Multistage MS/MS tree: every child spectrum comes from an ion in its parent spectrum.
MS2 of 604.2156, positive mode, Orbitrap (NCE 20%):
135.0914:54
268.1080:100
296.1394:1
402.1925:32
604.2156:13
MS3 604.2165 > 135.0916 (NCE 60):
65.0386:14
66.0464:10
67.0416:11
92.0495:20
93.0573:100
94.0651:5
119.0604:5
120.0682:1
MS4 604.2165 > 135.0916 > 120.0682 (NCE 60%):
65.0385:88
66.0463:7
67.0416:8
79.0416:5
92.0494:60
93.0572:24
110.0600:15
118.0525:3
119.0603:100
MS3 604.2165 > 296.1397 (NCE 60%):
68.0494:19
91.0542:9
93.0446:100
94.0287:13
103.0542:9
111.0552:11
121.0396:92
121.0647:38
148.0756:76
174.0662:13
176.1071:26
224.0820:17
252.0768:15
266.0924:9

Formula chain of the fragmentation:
C32H29F3N5O4+ -(C24H18F3N3O4)-> C8H11N2+ -(CH3)-> C7H8N2+
C32H29F3N5O4+ -(C15H11F3N2O2)-> C17H18N3O2+
Precursor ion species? [M+H]+. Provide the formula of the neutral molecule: C32H28F3N5O4. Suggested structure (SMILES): FC(F)(F)Oc1ccc(CC(=O)N(Cc2cccnc2)C(C)c2nc3ncccc3c(=O)n2-c2ccc(OCC)cc2)cc1.
